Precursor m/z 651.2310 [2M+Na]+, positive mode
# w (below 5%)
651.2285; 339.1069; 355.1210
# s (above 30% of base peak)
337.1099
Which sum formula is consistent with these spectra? C16H18N4OS. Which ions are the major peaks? 337.1099 C16H18N4NaOS+. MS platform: Bruker timsTOF Pro 2. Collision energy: 20/40/60 eV combined. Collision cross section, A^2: 263.2.
